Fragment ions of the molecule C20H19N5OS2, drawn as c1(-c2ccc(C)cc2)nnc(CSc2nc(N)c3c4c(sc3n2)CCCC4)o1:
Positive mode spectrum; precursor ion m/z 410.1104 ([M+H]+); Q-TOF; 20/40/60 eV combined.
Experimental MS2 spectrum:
strong (>30%): 410.111
medium (5-30%): 377.131 278.042 276.050 250.047 237.039 204.060 191.064 189.049 163.033 119.050 91.055
Ion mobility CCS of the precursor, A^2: 202.0
